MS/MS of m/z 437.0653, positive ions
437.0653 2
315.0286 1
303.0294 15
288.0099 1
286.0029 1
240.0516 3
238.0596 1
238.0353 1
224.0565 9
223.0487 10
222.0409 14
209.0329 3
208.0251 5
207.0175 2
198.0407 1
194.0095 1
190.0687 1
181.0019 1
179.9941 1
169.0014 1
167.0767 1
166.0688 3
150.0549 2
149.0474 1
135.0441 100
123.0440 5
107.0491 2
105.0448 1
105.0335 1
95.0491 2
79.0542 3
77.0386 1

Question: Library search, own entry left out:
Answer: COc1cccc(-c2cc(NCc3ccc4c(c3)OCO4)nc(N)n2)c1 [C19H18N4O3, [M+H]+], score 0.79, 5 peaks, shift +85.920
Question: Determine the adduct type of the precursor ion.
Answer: [M+H]+
Question: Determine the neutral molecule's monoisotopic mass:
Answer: 436.0585
Question: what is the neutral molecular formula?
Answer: C19H20N2O4S3
Question: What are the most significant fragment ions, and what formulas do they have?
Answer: 224.0565 C11H14NS2+; 222.0409 C11H12NS2+; 209.0329 C10H11NS2+; 208.0251 C10H10NS2+; 135.0441 C8H7O2+; 123.0440 C7H7O2+; 79.0542 C6H7+
Question: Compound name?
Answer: N-[(2H-1,3-BENZODIOXOL-5-YL)METHYL]-4-(4-TERT-BUTYL-1,3-THIAZOL-2-YL)THIOPHENE-2-SULFONAMIDE
Question: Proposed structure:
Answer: CC(C)(C)c1csc(-c2csc(S(=O)(=O)NCc3ccc4c(c3)OCO4)c2)n1
Question: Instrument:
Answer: Orbitrap ID-X
Question: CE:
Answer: NCE 60%
